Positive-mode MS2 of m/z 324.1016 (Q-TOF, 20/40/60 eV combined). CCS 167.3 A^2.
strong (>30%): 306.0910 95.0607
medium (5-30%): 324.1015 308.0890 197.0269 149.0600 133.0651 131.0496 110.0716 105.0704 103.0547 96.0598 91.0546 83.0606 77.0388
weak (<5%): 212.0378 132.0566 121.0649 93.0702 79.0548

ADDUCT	[M+H]+
FORMULA	C14H17N3O4S
SMILES	O=S(=O)(NCc1cnn(C)c1)c1ccc(CC)c(C(=O)O)c1
